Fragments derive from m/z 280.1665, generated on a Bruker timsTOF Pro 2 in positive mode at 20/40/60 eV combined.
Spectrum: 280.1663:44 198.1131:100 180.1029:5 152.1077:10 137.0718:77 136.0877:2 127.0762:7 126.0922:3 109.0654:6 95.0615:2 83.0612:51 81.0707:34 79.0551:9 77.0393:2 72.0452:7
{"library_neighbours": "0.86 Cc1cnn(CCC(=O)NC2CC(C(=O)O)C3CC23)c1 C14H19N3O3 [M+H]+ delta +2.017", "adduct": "[M+H]+", "formula": "C14H21N3O3", "fragments": "198.1131 C10H16NO3+, 152.1077 C9H14NO+, 137.0718 C7H9N2O+, 127.0762 C7H11O2+, 83.0612 C4H7N2+, 81.0707 C6H9+, 79.0551 C6H7+, 72.0452 C3H6NO+", "smiles": "Cc1cnn(CCC(=O)NC2CCC(C(=O)O)CC2)c1", "name": "4-[3-(4-methyl-1H-pyrazol-1-yl)propanamido]cyclohexane-1-carboxylic acid"}
